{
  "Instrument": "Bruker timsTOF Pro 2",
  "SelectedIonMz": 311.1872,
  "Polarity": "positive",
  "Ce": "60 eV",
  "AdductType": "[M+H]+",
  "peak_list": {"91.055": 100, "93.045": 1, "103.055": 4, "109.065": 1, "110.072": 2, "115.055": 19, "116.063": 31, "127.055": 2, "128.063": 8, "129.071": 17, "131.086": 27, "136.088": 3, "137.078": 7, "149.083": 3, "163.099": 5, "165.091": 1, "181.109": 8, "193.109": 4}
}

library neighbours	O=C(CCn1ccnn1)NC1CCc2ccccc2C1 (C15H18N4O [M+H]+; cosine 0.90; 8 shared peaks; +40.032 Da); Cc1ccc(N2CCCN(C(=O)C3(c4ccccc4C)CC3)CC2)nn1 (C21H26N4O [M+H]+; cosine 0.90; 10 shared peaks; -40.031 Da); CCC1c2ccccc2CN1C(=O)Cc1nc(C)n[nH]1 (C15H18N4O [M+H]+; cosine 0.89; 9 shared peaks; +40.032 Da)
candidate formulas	C18H22N4O (+1.8 ppm), C14H27FO6 (+2.4 ppm), C15H28F2O2S (+6.8 ppm), C13H28FN2O3P (-7.2 ppm), C16H32Cl2O (-10.0 ppm); 24 CHNOPSFCl formulas within 10 ppm
formula	C18H22N4O
fragments	181.109 C8H13N4O+; 163.099 C8H11N4+; 131.086 C10H11+; 129.071 C10H9+; 128.063 C10H8+; 116.063 C9H8+; 115.055 C9H7+; 91.055 C7H7+
diagnostic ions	91.055 = benzyl/tropylium
groups	benzene ring; morpholine; pyrimidine
smiles	c1ccc2c(c1)CCC2CNc1cc(N2CCOCC2)ncn1
